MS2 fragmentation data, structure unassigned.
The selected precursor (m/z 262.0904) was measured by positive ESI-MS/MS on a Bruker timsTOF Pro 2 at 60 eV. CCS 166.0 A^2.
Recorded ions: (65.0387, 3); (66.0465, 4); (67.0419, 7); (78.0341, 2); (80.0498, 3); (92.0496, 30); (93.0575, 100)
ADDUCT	[M+H]+
FORMULA	C14H15NO2S
SMILES	Cc1ccc(S(=O)(=O)Cc2ccncc2)cc1C
